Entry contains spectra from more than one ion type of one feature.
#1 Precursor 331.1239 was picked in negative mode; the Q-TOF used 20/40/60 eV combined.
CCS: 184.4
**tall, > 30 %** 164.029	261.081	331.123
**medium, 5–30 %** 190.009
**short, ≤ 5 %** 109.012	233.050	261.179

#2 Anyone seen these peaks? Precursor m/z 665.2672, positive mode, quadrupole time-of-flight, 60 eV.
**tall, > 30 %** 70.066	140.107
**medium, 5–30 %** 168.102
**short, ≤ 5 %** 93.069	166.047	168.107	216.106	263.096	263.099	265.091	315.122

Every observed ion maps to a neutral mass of 332.1312 from 331.1239 as [M-H]-, 332.1300 from 665.2672 as [2M+H]+.
Formula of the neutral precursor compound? C16H20N4O2S
Write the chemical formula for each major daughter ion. from the [2M+H]+ precursor, 168.102 C9H14NO2+; 140.107 C8H14NO+; 70.066 C4H8N+
Identify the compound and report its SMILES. O=C(Nc1cc(-c2cccs2)n[nH]1)C1CCCN1C(=O)CCC
